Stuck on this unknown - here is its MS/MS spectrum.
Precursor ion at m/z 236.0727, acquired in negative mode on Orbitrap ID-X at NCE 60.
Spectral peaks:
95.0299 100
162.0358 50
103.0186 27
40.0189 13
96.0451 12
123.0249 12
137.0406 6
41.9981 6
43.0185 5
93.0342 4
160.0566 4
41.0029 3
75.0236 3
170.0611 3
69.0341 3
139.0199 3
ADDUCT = [M-H]-
PRECURSOR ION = C12H11FNO3-
NEUTRAL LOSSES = C3H6O2 (C3H6O2 (methyl acetate or propionic acid)) to 162.0358
DIAGNOSTIC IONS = 41.9981 = cyanate
FORMULA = C12H12FNO3
SMILES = O=C(O)C1CCCN1C(=O)c1ccc(F)cc1
NAME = 1-(4-fluorobenzoyl)pyrrolidine-2-carboxylic acid
